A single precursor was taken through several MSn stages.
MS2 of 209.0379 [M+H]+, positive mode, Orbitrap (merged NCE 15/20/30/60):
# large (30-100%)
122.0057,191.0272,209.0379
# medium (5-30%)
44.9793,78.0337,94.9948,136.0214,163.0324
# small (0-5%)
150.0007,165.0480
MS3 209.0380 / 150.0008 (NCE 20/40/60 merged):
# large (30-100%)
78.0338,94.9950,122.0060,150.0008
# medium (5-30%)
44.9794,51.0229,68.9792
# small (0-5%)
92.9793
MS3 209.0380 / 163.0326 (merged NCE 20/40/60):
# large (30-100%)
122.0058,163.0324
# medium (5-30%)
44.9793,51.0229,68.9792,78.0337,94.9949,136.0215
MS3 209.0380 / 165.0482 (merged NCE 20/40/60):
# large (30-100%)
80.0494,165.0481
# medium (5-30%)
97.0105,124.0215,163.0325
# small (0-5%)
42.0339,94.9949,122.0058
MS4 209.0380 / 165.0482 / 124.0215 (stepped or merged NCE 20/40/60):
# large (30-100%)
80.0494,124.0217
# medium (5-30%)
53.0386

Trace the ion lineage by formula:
C9H9N2O2S+, minus C2H5NO gives C7H4NOS+
C9H9N2O2S+, minus CH2O2 gives C8H7N2S+
C9H9N2O2S+, minus CO2 gives C8H9N2S+, minus C2H3N gives C6H6NS+
Suggest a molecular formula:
C9H8N2O2S
Identify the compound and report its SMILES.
c1(-c2c[nH]c(C(=O)O)c2)csc(C)n1
